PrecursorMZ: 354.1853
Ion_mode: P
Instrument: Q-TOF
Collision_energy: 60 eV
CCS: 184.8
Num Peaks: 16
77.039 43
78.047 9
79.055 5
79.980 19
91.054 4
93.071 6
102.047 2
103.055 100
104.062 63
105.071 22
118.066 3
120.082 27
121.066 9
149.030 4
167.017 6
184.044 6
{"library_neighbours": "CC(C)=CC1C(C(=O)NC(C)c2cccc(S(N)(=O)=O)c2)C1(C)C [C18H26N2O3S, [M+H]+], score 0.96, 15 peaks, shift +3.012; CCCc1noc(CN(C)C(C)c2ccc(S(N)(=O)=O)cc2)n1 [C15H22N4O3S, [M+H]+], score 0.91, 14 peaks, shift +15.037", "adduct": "[M+H]+", "candidate_formulas": "C12H22F3N7O2 (-1.9 ppm), C17H27N3O3S (+2.0 ppm), C17H30ClF2NS (+7.0 ppm), C14H29Cl2N5O (+8.8 ppm); 43 CHNOPSFCl formulas within 10 ppm", "formula": "C17H27N3O3S", "groups": "sulfonamide, urea, benzene ring, long alkyl chain", "smiles": "CC(NC(=O)NC1CCCCCCC1)c1cccc(S(N)(=O)=O)c1"}
